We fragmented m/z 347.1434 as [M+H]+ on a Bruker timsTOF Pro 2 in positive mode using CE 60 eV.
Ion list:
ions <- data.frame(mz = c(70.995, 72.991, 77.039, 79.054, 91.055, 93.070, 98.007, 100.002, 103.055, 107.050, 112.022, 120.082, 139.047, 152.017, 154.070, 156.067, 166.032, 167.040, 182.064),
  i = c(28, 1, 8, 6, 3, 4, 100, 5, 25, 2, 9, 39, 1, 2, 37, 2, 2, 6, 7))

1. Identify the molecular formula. C18H22N2O3S
2. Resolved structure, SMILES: C(=O)(O)C(Cc1ccccc1)NC(=O)Cc1csc(C(C)(C)C)n1
